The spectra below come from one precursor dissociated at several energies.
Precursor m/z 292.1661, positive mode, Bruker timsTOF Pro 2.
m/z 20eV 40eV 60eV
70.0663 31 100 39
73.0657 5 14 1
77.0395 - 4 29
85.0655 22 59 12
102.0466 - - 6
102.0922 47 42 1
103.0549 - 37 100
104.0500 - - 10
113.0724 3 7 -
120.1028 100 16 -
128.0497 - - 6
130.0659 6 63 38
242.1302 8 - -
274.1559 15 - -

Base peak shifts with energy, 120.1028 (C5H14NO2+) first, then 103.0549 (C8H7+) at the top of the ramp.
Adduct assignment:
[M+H]+
Neutral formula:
C15H21N3O3
Best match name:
1-[1-(3-cyanophenyl)ethyl]-3-(2-hydroxy-3-methoxy-2-methylpropyl)urea
Canonical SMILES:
O(C)CC(C)(O)CNC(=O)NC(C)c1cccc(C#N)c1
